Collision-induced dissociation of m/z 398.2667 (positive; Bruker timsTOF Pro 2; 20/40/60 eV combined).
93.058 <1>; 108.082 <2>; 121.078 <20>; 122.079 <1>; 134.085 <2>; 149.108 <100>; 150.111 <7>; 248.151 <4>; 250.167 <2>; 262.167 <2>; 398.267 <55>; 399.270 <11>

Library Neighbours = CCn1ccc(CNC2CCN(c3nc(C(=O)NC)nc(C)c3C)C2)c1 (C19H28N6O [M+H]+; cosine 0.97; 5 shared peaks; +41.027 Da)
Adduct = [M+H]+
Candidate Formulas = C21H31N7O (+1.0 ppm), C18H35N7OS (-7.4 ppm), C22H36FNO4 (-8.6 ppm), C19H38F2NO3P (+9.3 ppm); 36 CHNOPSFCl formulas within 10 ppm
Formula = C21H31N7O
Groups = amide, secondary amine, pyrrolidine, pyrazole, pyrimidine
Smiles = CNC(=O)c1nc(C)c(C)c(N2CCC(NCc3c4c(nn3C)CCCC4)C2)n1
